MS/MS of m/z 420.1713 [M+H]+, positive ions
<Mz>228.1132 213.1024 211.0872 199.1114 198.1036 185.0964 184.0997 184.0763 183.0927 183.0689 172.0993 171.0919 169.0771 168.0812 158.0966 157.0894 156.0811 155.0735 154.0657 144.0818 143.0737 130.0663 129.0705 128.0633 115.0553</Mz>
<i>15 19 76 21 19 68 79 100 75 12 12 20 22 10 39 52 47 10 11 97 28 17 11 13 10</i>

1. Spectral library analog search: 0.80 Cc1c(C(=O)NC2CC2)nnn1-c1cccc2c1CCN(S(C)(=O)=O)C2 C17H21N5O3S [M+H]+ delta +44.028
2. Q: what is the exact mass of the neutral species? 419.1627
3. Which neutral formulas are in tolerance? C18H27ClF5NO2 (-2.4 ppm), C19H25N5O4S (+3.1 ppm), C21H32Cl2FNS (+5.7 ppm), C19H30FNO4S2 (+9.5 ppm); 145 CHNOPSFCl formulas within 10 ppm
4. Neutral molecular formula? C19H25N5O4S
5. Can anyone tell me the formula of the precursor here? C19H26N5O4S+
6. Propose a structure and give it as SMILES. n1nc(C(=O)NCC2CCCO2)c(C)n1-c1cccc2c1CCN(S(C)(=O)=O)C2
7. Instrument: Bruker timsTOF Pro 2
8. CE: 60 eV
9. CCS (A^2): 203.9
